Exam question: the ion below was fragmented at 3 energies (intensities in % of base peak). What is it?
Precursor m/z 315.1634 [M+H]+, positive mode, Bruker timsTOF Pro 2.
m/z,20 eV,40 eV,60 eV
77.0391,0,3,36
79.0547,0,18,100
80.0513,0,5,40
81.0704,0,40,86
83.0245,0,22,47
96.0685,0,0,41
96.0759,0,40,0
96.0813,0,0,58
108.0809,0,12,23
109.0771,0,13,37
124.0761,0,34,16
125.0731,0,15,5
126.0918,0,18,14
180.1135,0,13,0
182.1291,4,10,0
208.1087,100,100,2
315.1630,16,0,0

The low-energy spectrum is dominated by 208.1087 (C10H14N3O2+), the high-energy spectrum by 79.0547 (C6H7+).
- What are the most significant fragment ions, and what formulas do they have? 208.1087 C10H14N3O2+; 182.1291 C9H16N3O+; 180.1135 C9H14N3O+; 126.0918 C7H12NO+; 124.0761 C7H10NO+; 108.0809 C7H10N+; 96.0813 C6H10N+; 96.0685 C5H8N2+
- What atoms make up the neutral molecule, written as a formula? C14H20F2N4O2
- Proposed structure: Cc1noc(CC2CCCN(C(=O)NC3CC(F)(F)C3)C2)n1
